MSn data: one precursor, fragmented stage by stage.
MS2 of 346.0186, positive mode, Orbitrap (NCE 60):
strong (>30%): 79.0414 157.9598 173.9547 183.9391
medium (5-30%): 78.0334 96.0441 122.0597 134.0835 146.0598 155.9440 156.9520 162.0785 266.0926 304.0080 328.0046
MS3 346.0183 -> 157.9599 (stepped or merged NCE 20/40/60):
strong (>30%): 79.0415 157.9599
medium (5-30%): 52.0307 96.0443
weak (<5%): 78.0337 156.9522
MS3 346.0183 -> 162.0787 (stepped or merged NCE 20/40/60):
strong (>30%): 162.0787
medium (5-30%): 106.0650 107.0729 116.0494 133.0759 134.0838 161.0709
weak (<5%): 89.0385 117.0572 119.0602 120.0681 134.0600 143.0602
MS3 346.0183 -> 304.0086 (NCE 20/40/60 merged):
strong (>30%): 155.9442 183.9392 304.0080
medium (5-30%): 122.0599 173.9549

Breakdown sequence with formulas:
C15H13BrN3O2+ -(C10H8N2O2)-> C5H5BrN+
C15H13BrN3O2+ -(C6H3BrNO)-> C9H10N2O+
C15H13BrN3O2+ -(C2H2O)-> C13H11BrN3O+
Adduct	[M+H]+
Formula	C15H12BrN3O2
Smiles	O=C1CCc2cc(NC(=O)c3cncc(Br)c3)ccc2N1
Name	5-BROMO-N-(2-OXO-1,2,3,4-TETRAHYDROQUINOLIN-6-YL)PYRIDINE-3-CARBOXAMIDE
